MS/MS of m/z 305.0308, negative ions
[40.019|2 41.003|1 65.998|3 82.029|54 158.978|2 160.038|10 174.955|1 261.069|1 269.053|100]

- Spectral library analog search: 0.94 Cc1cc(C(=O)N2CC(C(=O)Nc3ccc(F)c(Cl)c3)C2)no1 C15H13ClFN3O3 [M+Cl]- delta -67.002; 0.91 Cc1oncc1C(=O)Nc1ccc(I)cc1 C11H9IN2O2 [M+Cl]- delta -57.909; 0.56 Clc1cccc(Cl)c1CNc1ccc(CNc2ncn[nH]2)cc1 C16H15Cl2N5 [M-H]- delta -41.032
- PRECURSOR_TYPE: [M+Cl]-
- What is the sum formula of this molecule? C12H9F3N2O2
- Which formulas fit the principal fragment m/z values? 269.053 C12H8F3N2O2-, 160.038 C7H5F3N-, 82.029 C4H4NO-
- Losses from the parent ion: ClH (hydrogen chloride) to 269.053
- SMILES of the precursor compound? Cc1oncc1C(=O)Nc1ccc(C(F)(F)F)cc1
- Compound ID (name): leflunomide
- Instrument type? Orbitrap ID-X
- CE: stepped or merged NCE 15/20/60
